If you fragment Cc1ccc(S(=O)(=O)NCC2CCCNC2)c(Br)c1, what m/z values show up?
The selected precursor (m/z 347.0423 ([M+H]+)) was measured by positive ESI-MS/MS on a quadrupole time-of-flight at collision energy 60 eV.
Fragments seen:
(63.022,4), (69.070,7), (70.064,21), (77.040,9), (79.054,13), (80.048,6), (81.069,5), (82.065,44), (84.082,12), (89.038,73), (90.047,100), (92.050,6), (96.081,6), (98.097,5), (106.042,6), (108.059,8), (168.965,68), (198.970,7)
